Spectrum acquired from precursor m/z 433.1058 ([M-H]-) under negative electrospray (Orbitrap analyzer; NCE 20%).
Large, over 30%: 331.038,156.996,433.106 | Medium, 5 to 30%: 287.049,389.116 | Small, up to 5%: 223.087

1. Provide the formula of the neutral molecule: C20H22N2O7S
2. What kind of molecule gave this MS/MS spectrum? Benzene and substituted derivatives / Benzoic acids and derivatives
3. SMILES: CC(C)(C)C(=O)Oc1ccc(S(=O)(=O)Nc2ccccc2C(=O)NCC(=O)O)cc1
4. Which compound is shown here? Sivelestat
